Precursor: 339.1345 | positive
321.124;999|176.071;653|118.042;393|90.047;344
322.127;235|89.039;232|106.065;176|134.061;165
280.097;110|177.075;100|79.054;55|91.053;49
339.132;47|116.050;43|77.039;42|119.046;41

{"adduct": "[M+H]+", "neutral_mass": "338.1267", "formula": "C19H18N2O4", "neutral_losses": "H2O (water) to 321.124", "groups": "carboxylic acid, amide, benzene ring", "name": "1-[4-(acetamidomethyl)benzoyl]-2,3-dihydro-1H-indole-5-carboxylic acid", "smiles": "CC(=O)NCc1ccc(C(=O)N2CCc3cc(C(=O)O)ccc32)cc1", "instrument": "Bruker timsTOF Pro 2", "collision_energy": "20/40/60 eV combined", "ccs": "186.6"}
